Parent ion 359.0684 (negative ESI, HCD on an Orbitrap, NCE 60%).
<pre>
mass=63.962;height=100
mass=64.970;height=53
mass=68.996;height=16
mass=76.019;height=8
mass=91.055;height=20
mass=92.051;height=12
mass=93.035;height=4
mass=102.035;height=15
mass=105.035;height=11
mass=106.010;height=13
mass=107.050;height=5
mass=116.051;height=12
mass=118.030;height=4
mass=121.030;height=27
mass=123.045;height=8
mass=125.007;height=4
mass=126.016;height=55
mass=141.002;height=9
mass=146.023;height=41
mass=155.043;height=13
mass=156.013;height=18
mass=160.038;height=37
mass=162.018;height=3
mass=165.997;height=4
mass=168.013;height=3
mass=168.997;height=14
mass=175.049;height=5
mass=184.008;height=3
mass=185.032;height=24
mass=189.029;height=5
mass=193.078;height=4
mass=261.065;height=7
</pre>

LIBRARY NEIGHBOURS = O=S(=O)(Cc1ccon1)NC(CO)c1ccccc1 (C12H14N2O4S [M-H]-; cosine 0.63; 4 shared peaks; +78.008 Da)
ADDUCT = [M-H]-
FORMULA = C15H15F3N2O3S
PRECURSOR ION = C15H14F3N2O3S-
RDBE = 8
SMILES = COCc1ccccc1S(=O)(=O)NCc1cccc(C(F)(F)F)n1
